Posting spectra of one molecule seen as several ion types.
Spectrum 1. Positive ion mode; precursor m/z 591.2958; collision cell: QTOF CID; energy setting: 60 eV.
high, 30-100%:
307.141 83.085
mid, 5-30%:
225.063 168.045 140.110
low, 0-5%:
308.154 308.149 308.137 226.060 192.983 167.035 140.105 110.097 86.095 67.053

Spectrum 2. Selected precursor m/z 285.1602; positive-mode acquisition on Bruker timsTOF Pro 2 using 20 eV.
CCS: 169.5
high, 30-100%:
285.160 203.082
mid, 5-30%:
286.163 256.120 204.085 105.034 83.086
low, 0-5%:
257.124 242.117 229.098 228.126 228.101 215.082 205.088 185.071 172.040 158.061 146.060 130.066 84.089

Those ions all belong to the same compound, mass 284.1533 from 591.2958 as [2M+Na]+, 284.1529 from 285.1602 as [M+H]+.
Formula: C17H20N2O2
Fragments: from the [M+H]+ precursor, 256.120 C15H16N2O2+, 215.082 C12H11N2O2+, 203.082 C11H11N2O2+, 105.034 C7H5O+, 83.086 C6H11+
Smiles: CC(N(C)C(=O)c1cc(-c2ccccc2)on1)C1(C)CC1
